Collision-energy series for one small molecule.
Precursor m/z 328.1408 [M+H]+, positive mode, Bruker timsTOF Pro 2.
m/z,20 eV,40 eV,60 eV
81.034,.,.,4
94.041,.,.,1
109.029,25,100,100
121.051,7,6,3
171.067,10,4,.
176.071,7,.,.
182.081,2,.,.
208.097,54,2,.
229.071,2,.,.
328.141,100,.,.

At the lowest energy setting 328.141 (C16H18N5O3+) is the base peak; at the highest, 109.029 (C6H5O2+) is.
Product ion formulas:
208.097 C11H14NO3+, 171.067 C9H7N4+, 109.029 C6H5O2+
Molecular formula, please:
C16H17N5O3
Structure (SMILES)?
c1cncc2nnc(C3CC(OC)CN3C(=O)c3occc3C)n12
